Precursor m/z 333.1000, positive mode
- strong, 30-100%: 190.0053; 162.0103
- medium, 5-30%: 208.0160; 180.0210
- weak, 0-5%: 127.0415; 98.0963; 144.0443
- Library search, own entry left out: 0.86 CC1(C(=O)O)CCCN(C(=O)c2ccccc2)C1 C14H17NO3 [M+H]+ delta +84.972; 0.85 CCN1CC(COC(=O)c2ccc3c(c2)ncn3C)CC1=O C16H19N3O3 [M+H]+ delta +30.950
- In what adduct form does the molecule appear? [M+H]+
- Anyone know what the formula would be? C17H17ClN2O3
- Which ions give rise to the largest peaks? 190.0053 C10H5ClNO+, 162.0103 C9H5ClN+
- Detected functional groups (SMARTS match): carboxylic acid; amide; benzene ring; pyridine; piperidine; aryl chloride
- Top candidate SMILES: CC1(C(=O)O)CCCN(C(=O)c2ccc(Cl)c3cccnc23)C1
- MS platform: Orbitrap ID-X
- Which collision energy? NCE 60%
